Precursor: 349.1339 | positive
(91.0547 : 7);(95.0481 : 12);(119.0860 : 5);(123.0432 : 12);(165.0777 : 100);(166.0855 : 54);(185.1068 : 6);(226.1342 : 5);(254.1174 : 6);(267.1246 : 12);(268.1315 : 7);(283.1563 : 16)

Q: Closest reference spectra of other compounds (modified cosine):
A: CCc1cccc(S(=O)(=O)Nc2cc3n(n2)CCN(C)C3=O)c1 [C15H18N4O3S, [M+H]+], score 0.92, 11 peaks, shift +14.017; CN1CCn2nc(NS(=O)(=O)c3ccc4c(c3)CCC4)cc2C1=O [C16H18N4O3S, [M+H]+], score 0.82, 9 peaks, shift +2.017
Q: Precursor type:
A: [M+H]+
Q: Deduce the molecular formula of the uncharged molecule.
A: C16H20N4O3S
Q: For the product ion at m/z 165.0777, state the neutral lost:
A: C9H12O2S
Q: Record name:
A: N-{5-methyl-4-oxo-4H,5H,6H,7H-pyrazolo[1,5-a]pyrazin-2-yl}-4-propylbenzene-1-sulfonamide
Q: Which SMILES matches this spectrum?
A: CCCc1ccc(S(=O)(=O)Nc2cc3n(n2)CCN(C)C3=O)cc1
Q: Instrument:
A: Bruker timsTOF Pro 2
Q: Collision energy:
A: 40 eV
Q: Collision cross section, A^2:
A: 189.2
